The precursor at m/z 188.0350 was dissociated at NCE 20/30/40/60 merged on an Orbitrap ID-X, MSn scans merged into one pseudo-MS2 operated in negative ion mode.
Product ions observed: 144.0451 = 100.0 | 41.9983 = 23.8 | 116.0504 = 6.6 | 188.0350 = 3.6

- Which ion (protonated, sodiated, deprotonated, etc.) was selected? [M-H]-
- Candidate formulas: C8H9F2NS (-0.5 ppm), C10H7NO3 (-1.7 ppm), C5H8ClN5O (+2.9 ppm)
- Proposed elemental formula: C10H7NO3
- Annotated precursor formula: C10H6NO3-
- Top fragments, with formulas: 144.0451 C9H6NO-; 116.0504 C8H6N-; 41.9983 CNO-
- Likely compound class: Organoheterocyclic compounds / Isoquinolines and derivatives
- Which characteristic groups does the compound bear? carboxylic acid, benzene ring, pyridine
- Inferred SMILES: O=C(O)c1c[nH]c(=O)c2ccccc12
